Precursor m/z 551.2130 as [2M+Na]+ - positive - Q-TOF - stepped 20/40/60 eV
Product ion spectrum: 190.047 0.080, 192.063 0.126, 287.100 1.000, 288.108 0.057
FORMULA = C13H16N2O4
RDBE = 7
SMILES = O=C(O)C1CCCN1C(=O)CCn1ccccc1=O
